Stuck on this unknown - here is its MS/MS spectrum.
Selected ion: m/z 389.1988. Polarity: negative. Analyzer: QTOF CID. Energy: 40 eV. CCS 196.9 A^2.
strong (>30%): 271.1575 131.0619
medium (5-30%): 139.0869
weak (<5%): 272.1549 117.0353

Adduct [M-H]- -> M = 389.1988 + 1.0073 = 390.2061 Da
76 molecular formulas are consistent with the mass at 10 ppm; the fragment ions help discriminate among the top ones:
C16H26N10S -0.5 ppm, 100%
C23H26N4O2 +1.3 ppm, 100%
C20H27FN4O3 -1.6 ppm, 100%
C18H27ClN8 +3.5 ppm, 100%
The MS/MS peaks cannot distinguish C23H26N4O2 from C16H26N10S. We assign C23H26N4O2 (+1.3 ppm error, RDBE 13).
How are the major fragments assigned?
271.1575 C15H19N4O-, loss of C8H6O
139.0869 C7H11N2O-, loss of C16H14N2O
131.0619 C8H7N2-, loss of C15H18N2O2
Explained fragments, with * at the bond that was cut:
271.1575 *N1CCCC1C(=O)NC(C)c1nc2ccccc2n1C
139.0869 *C(C)NC(=O)C1CCCN1*
131.0619 *c1nc2ccccc2n1C
Record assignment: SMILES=c1(C(C)NC(=O)C2CCCN2C(=O)Cc2ccccc2)nc2ccccc2n1C; formula=C23H26N4O2
